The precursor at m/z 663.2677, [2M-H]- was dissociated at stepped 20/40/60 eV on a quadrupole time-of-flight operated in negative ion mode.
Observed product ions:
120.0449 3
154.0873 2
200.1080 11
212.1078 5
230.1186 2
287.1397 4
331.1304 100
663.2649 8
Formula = C17H20N2O5
Rdbe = 9
Smiles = C12COCCC1(C(=O)NC)CN(C(=O)c1cccc(C(=O)O)c1)C2
